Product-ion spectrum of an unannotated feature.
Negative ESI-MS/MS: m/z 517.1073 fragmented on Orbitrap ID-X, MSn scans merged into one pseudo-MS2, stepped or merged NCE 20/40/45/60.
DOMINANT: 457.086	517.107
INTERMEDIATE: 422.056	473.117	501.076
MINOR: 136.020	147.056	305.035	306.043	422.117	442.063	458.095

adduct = [M-H]-
neutral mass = 518.1157
precursor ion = C27H19ClFN4O4-
fragments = 501.076 C26H15ClFN4O4-; 473.117 C26H19ClFN4O2-; 457.086 C25H15ClFN4O2-
neutral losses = CO2 (carbon dioxide) to 473.117
formula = C27H20ClFN4O4
rdbe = 19
class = Benzazepines
groups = carboxylic acid, methoxy, aniline nitrogen, benzene ring, pyrimidine, aryl fluoride, aryl chloride
smiles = COc1cc(Nc2ncc3c(n2)-c2ccc(Cl)cc2C(c2c(F)cccc2OC)=NC3)ccc1C(=O)O
name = Alisertib
